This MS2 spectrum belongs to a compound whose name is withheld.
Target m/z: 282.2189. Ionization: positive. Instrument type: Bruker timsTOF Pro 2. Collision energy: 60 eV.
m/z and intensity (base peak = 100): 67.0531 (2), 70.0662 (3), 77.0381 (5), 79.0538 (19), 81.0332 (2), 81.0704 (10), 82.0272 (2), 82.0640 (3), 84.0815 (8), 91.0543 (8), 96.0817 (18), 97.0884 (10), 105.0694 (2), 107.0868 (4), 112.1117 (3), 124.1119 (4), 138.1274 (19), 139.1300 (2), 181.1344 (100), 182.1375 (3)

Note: [M+H]+ assumed; M = 282.2189 - 1.0073 = 281.2116 Da.
Formula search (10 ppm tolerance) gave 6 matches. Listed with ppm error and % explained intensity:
C12H28FN3O3 +0.5 ppm, 46%
C8H27N9S +2.2 ppm, 54%
C15H27N3O2 +4.6 ppm, 98%
C20H27N -9.7 ppm, 52%
Alternative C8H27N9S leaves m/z 138.1274 unexplained; C15H27N3O2 annotates it as C9H16N+.
The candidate C15H27N3O2 wins on explained fragment intensity; error +4.6 ppm, RDBE 4.
Main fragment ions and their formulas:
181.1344 C10H17N2O+, loss of C5H11NO
138.1274 C9H16N+, loss of C6H12N2O2
97.0884 C6H11N+, loss of C9H17N2O2
96.0817 C6H10N+, loss of C9H18N2O2
91.0543 C7H7+, loss of C8H21N3O2
84.0815 C5H10N+, loss of C10H18N2O2; tetrahydropyridinium (piperidine type)
81.0704 C6H9+, loss of C9H19N3O2
79.0538 C6H7+, loss of C9H21N3O2
77.0381 C6H5+, loss of C9H23N3O2
Assigned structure N(C(=O)N1CCCC(O)C1)C1CC2CCCC(C1)N2C; molecular formula C15H27N3O2.
